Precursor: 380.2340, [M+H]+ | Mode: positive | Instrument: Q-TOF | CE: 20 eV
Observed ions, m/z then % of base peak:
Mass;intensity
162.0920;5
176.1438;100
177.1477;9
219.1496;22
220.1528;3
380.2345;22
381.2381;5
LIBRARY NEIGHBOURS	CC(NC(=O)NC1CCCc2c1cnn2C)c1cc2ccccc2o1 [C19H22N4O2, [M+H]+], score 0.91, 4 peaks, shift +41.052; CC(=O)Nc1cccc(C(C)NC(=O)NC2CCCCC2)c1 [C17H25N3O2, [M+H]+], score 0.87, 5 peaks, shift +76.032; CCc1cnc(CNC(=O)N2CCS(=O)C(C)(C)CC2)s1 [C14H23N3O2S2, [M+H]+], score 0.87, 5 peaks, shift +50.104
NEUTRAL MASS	379.2260
CANDIDATE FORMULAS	C15H31ClFN7O (+1.2 ppm), C23H29N3O2 (+2.0 ppm), C17H31F2N3O4 (-4.1 ppm), C18H27F2N7 (-7.6 ppm), C17H34ClN3O4 (+7.8 ppm); 36 CHNOPSFCl formulas within 10 ppm
FORMULA	C23H29N3O2
FRAGMENTS	219.1496 C13H19N2O+; 176.1438 C12H18N+; 162.0920 C10H12NO+
SMILES	CC(=O)Nc1cccc(C(C)NC(=O)N2CCC(Cc3ccccc3)CC2)c1
